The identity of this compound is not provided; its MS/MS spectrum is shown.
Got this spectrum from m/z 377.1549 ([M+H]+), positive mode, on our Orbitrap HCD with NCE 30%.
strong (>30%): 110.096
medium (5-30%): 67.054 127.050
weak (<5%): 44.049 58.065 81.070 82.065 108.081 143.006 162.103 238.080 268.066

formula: C19H22ClFN4O
smiles: O=C(c1cn(C)cn1)N(Cc1ccc(F)c(Cl)c1)CC1C2CN(C)CC21
